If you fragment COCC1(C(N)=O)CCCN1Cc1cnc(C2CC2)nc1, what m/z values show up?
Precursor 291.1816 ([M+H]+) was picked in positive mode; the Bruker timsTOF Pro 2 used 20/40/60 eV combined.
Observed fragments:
77.039 [68] 79.055 [62] 106.066 [306] 114.092 [39] 132.069 [56] 133.077 [999] 135.092 [157] 157.098 [30] 246.161 [481] 259.156 [49] 291.182 [208]
CCS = 173.0
